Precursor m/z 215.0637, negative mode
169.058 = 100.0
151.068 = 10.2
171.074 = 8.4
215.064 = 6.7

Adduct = [M-H]-
Formula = C9H10F2N2O2
Fragments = 171.074 C8H9F2N2-; 169.058 C8H7F2N2-; 151.068 C8H8FN2-
Neutral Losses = CO2 (carbon dioxide) to 171.074, CH2O2 (formic acid (or H2O + CO)) to 169.058
Rdbe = 5
Smiles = O=C(O)c1c(C(F)F)nc2n1CCCC2
Instrument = Orbitrap ID-X
Collision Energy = 20% (normalized)
